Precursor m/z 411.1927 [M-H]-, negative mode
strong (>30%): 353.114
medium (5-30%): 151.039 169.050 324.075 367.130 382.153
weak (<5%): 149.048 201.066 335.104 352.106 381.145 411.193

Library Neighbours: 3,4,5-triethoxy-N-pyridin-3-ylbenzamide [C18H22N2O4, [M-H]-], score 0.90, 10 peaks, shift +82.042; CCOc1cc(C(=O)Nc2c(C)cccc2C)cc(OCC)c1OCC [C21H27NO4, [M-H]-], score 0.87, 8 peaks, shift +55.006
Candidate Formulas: C23H28N2O5 (+0.4 ppm), C26H27F3O (-3.5 ppm), C18H28F4N2O4 (+3.5 ppm), C22H33ClO5 (-4.1 ppm); 47 CHNOPSFCl formulas within 5 ppm
Formula: C23H28N2O5
Smiles: CCOc1cc(C(=O)Nc2cccc(N3CCCC3=O)c2)cc(OCC)c1OCC
Instrument: Orbitrap ID-X
Collision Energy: NCE 45
